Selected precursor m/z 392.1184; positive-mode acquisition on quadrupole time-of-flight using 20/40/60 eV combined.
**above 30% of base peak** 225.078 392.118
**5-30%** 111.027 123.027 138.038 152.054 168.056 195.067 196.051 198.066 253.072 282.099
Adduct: [M+H]+
Formula: C20H17N5O2S
Groups: amide; benzene ring; thiophene; pyrazole; pyrimidine
Smiles: O=C(Cn1cnc2c(cnn2-c2ccccc2)c1=O)N1CCc2sccc2C1
